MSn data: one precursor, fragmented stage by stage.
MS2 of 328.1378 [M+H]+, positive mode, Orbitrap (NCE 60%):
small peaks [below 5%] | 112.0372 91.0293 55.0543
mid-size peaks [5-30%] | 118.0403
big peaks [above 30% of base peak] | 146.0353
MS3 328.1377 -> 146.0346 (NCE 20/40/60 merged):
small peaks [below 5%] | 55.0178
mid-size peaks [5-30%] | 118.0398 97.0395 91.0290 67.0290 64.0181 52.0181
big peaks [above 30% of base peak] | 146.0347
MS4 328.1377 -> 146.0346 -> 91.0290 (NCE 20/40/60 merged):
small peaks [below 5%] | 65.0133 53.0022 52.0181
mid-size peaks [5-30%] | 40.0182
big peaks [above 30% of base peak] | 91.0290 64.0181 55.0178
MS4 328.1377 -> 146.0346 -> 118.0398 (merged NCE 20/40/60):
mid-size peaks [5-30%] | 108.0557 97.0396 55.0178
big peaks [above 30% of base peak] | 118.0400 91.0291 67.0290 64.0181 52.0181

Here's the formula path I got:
C14H17F3N5O+ -(C7H13F3N2)-> C7H4N3O+ -(C2HNO)-> C5H3N2+
C14H17F3N5O+ -(C7H13F3N2)-> C7H4N3O+ -(CO)-> C6H4N3+
FORMULA	C14H16F3N5O
SMILES	O=C(NC1CCN(CC(F)(F)F)CC1)c1cnn2ccncc12
NAME	N-[1-(2,2,2-trifluoroethyl)piperidin-4-yl]pyrazolo[1,5-a]pyrazine-3-carboxamide
